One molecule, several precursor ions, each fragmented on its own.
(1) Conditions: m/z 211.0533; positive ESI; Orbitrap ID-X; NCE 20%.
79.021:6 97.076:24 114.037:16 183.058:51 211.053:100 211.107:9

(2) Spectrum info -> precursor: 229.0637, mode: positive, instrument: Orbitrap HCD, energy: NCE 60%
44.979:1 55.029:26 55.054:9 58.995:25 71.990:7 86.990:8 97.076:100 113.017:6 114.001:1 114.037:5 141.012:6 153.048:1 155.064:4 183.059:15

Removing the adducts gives 228.0566 from 211.0533 as [M+H-H2O]+, 228.0564 from 229.0637 as [M+H]+.
{"formula": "C9H12N2O3S", "fragments": "from the [M+H-H2O]+ precursor, 183.058 C8H11N2OS+, 114.037 C5H8NS+, 97.076 C5H9N2+, 79.021 C2H7OS+", "smiles": "O=C(O)CC1SC(N2CCCC2)=NC1=O"}
